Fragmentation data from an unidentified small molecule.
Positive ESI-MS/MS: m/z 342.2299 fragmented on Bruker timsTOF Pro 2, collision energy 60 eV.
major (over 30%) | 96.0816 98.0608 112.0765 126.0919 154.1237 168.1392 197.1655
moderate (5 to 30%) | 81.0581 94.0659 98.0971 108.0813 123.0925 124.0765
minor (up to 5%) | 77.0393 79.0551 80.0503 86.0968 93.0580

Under [M+H]+, neutral M equals 342.2299 - 1.0073 = 341.2226 Da.
16 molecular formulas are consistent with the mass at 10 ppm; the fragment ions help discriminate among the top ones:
C16H28FN5O2 -0.2 ppm, 100%
C17H32N3O2P -1.7 ppm, 100%
C19H27N5O +3.1 ppm, 100%
Parsimony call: C19H27N5O (+3.1 ppm, RDBE 9) beats C16H28FN5O2, which covers the fragments equally but needs more heteroatom kinds.
Explaining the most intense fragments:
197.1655 C11H21N2O+, loss of C8H7N3
168.1392 C10H18NO+, loss of C9H10N4
154.1237 C9H16NO+, loss of C10H12N4
126.0919 C7H12NO+, loss of C12H16N4
112.0765 C6H10NO+, loss of C13H18N4
98.0608 C5H8NO+, loss of C14H20N4
96.0816 C6H10N+, loss of C13H18N4O
Which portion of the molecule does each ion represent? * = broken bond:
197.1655 *CN1CCC(C(=O)NCC(C)C)CC1
168.1392 *CCC(CC*)C(=O)NCC(C)C
98.0608 *C(=O)NCC(C)C
96.0816 *CN1CCC(*)CC1
With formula C19H27N5O, the structure that explains the spectrum is CC(C)CNC(=O)C1CCN(Cc2nncn2-c2ccccc2)CC1.
